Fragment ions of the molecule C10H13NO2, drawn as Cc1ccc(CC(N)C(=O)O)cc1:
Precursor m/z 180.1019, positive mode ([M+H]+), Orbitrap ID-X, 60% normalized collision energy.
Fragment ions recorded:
m=65.0383 i=29
m=77.0382 i=104
m=79.0539 i=52
m=91.0538 i=999
m=92.0617 i=22
m=93.0695 i=287
m=95.0488 i=192
m=103.0538 i=24
m=104.0491 i=26
m=105.0695 i=327
m=107.0851 i=64
m=109.0644 i=24
m=115.0539 i=928
m=116.0617 i=62
m=117.0695 i=573
m=118.0648 i=356
m=119.0726 i=750
m=134.0961 i=175
